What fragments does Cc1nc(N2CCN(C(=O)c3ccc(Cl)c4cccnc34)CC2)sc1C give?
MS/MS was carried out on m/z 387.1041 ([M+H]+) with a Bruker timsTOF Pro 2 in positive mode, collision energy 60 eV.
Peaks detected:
mz 190.006 abund 74 / mz 162.011 abund 100 / mz 127.042 abund 17 / mz 126.034 abund 14.
CCS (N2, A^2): 182.7
